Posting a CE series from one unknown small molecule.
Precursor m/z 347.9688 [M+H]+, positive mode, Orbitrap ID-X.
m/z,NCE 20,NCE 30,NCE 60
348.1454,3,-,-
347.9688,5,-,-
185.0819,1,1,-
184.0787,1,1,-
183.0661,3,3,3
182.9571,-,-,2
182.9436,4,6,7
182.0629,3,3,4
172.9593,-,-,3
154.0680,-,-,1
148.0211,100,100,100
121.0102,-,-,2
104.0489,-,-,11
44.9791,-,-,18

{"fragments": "148.0211 C8H6NS+", "formula": "C15H10BrNO2S", "smiles": "O=C(OCc1nc2ccccc2s1)c1cccc(Br)c1", "name": "benzo[d]thiazol-2-ylmethyl 3-bromobenzoate"}
